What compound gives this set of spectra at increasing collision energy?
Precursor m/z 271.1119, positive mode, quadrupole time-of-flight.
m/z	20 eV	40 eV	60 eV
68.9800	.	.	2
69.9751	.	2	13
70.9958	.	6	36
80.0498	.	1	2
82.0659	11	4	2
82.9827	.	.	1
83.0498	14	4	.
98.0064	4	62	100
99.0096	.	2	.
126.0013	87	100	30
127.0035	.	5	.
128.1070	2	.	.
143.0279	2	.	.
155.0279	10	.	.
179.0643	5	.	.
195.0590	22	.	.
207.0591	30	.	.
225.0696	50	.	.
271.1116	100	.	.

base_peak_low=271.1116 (C12H19N2O3S+); base_peak_high=98.0064 (C4H4NS+)
ADDUCT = [M+H]+
FRAGMENTS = 225.0696 C10H13N2O2S+, 207.0591 C10H11N2OS+, 195.0590 C9H11N2OS+, 155.0279 C6H7N2OS+, 126.0013 C5H4NOS+, 98.0064 C4H4NS+, 83.0498 C5H7O+, 82.0659 C5H8N+
FORMULA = C12H18N2O3S
SMILES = CCOC1CN(C(=O)c2cc(C)sn2)CC1CO
